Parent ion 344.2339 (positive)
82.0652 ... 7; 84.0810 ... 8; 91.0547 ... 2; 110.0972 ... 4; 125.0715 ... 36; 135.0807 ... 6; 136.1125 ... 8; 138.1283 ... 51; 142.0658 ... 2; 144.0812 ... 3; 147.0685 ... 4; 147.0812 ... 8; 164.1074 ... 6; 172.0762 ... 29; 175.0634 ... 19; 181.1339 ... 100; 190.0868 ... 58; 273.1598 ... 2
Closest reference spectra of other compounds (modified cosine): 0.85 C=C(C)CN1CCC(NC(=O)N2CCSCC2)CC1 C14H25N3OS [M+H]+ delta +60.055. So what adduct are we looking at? [M+H]+. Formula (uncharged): C20H29N3O2. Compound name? 7-methoxy-N-[1-(2-methylprop-2-en-1-yl)piperidin-4-yl]-1,2,3,4-tetrahydroisoquinoline-2-carboxamide. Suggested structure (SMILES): C=C(C)CN1CCC(NC(=O)N2CCc3ccc(OC)cc3C2)CC1. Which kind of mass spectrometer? Bruker timsTOF Pro 2. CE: 40 eV. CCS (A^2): 189.2.
